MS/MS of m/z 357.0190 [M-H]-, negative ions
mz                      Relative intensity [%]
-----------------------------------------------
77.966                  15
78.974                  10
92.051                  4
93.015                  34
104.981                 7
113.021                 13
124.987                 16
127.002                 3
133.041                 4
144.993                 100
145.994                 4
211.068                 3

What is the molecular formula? C14H12F2N2O3S2
Which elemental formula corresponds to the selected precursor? C14H11F2N2O3S2-
What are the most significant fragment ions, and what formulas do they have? 124.987 C6H2FS-; 93.015 C6H2F-; 77.966 NO2S-
What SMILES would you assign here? NS(=O)(=O)c1ccc(NC(=O)CSc2ccc(F)cc2F)cc1
Instrument: Bruker timsTOF Pro 2
Which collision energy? 60 eV
CCS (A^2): 180.2
